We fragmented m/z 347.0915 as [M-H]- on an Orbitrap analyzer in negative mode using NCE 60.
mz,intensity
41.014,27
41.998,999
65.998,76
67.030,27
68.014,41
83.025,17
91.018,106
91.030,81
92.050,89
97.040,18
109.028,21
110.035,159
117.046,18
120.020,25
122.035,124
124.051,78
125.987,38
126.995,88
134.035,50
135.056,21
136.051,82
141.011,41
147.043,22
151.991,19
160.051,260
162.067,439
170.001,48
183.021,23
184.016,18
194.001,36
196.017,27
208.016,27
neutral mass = 348.0989
precursor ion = C16H16ClN4O3-
fragments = 162.067 C8H8N3O-, 160.051 C8H6N3O-, 41.998 CNO-
diagnostic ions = 41.998 = cyanate
formula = C16H17ClN4O3
rdbe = 10
groups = amide, methoxy, aniline nitrogen, benzene ring, pyrrolidine, pyrimidine, aryl chloride
smiles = C1CC(NC(=O)c2ccc(Cl)c(OC)c2)CN1c1cc(=O)[nH]cn1
